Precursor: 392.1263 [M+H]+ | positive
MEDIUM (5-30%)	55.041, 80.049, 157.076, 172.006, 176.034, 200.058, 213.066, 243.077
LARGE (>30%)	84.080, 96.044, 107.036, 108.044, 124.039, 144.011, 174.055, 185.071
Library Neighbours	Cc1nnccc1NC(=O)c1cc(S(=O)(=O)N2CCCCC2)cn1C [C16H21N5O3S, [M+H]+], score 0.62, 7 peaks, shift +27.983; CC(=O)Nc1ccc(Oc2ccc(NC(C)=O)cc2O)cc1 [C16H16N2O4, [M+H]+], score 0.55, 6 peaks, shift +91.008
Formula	C18H21N3O5S
Diagnostic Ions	84.080 = tetrahydropyridinium (piperidine type)
Groups	amide, sulfonamide, benzene ring, piperidine
Smiles	Cn1cc(S(=O)(=O)N2CCCCC2)cc1C(=O)Nc1ccc2c(c1)OCO2
Instrument	Orbitrap ID-X
Collision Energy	NCE 60
